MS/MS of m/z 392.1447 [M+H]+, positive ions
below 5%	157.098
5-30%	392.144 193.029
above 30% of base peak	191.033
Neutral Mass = 391.1366
Candidate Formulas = C16H29ClF3NS2 (-2.0 ppm), C19H22FN3O3S (+2.1 ppm), C11H26FN5O5S2 (+3.8 ppm), C12H26ClN3O9 (+4.3 ppm), C14H22F5N3O2S (+5.5 ppm); 121 CHNOPSFCl formulas within 10 ppm
Formula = C19H22FN3O3S
Fragments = 191.033 C11H8FS+
Smiles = NC(=O)COC1CCN(CC(=O)NC(c2ccc(F)cc2)c2cccs2)C1
Instrument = Bruker timsTOF Pro 2
Collision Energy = 20 eV
Ccs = 196.4
